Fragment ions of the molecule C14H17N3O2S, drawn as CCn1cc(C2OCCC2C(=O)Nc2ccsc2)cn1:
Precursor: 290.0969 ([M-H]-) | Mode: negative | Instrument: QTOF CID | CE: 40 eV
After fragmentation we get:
m_z = { 67.020,85.030,97.000,98.008,105.046,107.061,123.987,133.040,135.093,147.093,163.053,166.033 };
i = { 0.20,0.03,0.15,1.00,0.03,0.04,0.10,0.10,0.15,0.04,0.03,0.09 };
ion = ["C4H3O-","C4H5O2-","C4H3NS-","C4H4NS-","C6H5N2-","C6H7N2-","C5H2NOS-","C7H5N2O-","C8H11N2-","C9H11N2-","","C8H8NOS-"]
Collision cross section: 171.0
